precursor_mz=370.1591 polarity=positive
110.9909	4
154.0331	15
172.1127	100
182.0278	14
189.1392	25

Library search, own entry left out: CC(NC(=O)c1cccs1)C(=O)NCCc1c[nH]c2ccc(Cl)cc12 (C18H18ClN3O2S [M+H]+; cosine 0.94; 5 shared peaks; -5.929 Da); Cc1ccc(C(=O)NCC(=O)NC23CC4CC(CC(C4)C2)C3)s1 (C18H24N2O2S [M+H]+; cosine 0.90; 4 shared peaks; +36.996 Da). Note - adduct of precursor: [M+H]+. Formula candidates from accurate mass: C20H23N3O2S (+2.0 ppm), C25H20FNO (-2.9 ppm), C17H22ClF2N5 (-3.7 ppm), C15H29FNO4PS (-5.6 ppm), C17H24ClF4NO (+9.7 ppm); 77 CHNOPSFCl formulas within 10 ppm. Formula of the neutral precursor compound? C20H23N3O2S. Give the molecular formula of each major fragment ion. 189.1392 C12H17N2+; 182.0278 C8H8NO2S+; 172.1127 C12H14N+; 154.0331 C7H8NOS+; 110.9909 C5H3OS+. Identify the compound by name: N-[2-(7-ethyl-1H-indol-3-yl)ethyl]-2-[(thiophen-2-yl)formamido]propanamide. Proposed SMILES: CCc1cccc2c(CCNC(=O)C(C)NC(=O)c3cccs3)c[nH]c12. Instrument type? Bruker timsTOF Pro 2. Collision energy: 20 eV. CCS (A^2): 180.9.
